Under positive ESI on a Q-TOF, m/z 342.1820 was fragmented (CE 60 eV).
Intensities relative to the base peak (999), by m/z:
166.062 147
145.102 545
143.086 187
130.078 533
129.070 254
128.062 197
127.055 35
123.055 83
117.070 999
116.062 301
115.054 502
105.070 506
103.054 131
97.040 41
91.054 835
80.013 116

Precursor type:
[M+H]+
State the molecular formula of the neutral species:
C19H23N3O3
Tentative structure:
COCCn1nc(C(=O)NC2CCCCc3ccccc32)ccc1=O
